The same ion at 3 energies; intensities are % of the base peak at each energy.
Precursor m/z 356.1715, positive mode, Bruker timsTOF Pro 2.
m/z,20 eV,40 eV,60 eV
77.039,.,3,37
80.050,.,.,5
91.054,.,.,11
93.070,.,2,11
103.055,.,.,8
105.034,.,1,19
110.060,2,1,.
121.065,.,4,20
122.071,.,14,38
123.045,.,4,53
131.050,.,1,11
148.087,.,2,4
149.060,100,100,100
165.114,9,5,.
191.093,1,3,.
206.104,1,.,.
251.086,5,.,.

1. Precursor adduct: [M+H]+
2. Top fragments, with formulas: 149.060 C9H9O2+, 131.050 C9H7O+, 123.045 C7H7O2+, 122.071 C6H8N3+, 121.065 C8H9O+, 105.034 C7H5O+, 93.070 C7H9+, 91.054 C7H7+
3. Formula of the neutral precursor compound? C18H21N5O3
4. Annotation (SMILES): O=C(NCc1ccc2c(c1)OCCO2)N1CCN(c2ncccn2)CC1
5. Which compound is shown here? N-[(2,3-dihydro-1,4-benzodioxin-6-yl)methyl]-4-(pyrimidin-2-yl)piperazine-1-carboxamide
